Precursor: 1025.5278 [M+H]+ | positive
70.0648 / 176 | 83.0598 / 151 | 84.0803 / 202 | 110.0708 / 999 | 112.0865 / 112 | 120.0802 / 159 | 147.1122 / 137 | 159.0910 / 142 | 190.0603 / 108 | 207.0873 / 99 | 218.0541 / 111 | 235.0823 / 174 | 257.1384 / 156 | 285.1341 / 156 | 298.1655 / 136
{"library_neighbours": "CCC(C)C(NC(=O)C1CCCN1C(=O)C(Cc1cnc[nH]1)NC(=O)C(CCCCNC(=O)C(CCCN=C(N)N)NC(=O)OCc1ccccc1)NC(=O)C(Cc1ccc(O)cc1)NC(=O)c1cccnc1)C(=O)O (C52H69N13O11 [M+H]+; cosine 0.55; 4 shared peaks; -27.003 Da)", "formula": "C50H68N14O10", "diagnostic_ions": "159.0910 = tryptophan immonium, 120.0802 = phenylalanine immonium, 110.0708 = histidine immonium", "class": "Carboxylic acids and derivatives / Amino acids, peptides, and analogues", "name": "Bremelanotide", "smiles": "O=C1NC(Cc2ccccc2)C(=O)NC(CCCN=C(N)N)C(=O)NC(Cc2c[nH]c3ccccc23)C(=O)NC(C(=O)O)CCCCNC(=O)CC(NC(=O)C(CCCC)NC(C)=O)C(=O)NC1Cc1cnc[nH]1", "instrument": "Orbitrap ID-X", "collision_energy": "NCE 45%"}
